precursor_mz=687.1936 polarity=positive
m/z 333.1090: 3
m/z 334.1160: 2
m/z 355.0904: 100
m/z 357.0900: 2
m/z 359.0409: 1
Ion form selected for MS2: [2M+Na]+. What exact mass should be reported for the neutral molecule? 332.1006. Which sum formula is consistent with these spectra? C14H18F2N2O3S. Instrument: Bruker timsTOF Pro 2. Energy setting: 40 eV. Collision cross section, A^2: 240.5.
